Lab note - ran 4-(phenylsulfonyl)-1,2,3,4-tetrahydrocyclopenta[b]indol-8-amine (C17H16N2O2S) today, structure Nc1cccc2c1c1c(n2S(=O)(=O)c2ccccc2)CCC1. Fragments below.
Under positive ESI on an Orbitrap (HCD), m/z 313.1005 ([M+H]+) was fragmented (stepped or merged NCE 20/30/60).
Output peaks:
(313.1009 87%) C17H17N2O2S+
(172.0994 96%) C11H12N2+
(171.0916 100%) C11H11N2+
(161.0707 3%)
(157.0757 8%) C10H9N2+
(156.0807 6%) C11H10N+
(156.0676 3%) C10H8N2+
(155.0726 5%) C11H9N+
(154.0648 7%) C11H8N+
(145.0757 8%) C9H9N2+
(144.0806 4%)
(144.0678 4%) C9H8N2+
(143.0600 9%) C9H7N2+
(95.0488 5%)
(77.0383 2%) C6H5+
